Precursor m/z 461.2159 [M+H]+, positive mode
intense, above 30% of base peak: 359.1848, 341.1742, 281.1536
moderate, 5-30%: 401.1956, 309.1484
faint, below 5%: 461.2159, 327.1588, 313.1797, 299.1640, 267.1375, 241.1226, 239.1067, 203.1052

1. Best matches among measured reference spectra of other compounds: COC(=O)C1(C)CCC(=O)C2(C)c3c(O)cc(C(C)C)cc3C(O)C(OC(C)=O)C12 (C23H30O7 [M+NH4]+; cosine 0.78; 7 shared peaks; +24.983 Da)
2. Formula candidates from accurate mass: C25H32O8 (-2.4 ppm), C27H34F2S2 (+3.5 ppm), C18H32N6O6S (-3.9 ppm); 95 CHNOPSFCl formulas within 5 ppm
3. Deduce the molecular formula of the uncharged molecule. C25H32O8
4. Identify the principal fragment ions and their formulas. 359.1848 C21H27O5+, 341.1742 C21H25O4+, 281.1536 C19H21O2+
5. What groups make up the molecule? ester; ketone; phenol; methoxy; benzene ring
6. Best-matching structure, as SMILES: COC(=O)C1(C)CCC(OC(C)=O)C2(C)c3c(O)cc(C(C)C)cc3C(=O)C(OC(C)=O)C12
7. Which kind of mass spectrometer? Orbitrap ID-X
8. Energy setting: NCE 15
